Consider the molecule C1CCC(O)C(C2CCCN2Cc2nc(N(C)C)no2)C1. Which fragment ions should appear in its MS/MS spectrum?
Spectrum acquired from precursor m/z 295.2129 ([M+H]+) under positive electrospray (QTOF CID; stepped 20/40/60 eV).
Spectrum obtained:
mass;abundance;label
82.066;55;C5H8N+
84.081;1000;C5H10N+
164.144;45;C11H18N+
182.154;294;C11H20NO+
277.203;45;C15H25N4O+
295.213;367;C15H27N4O2+
CCS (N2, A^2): 170.5
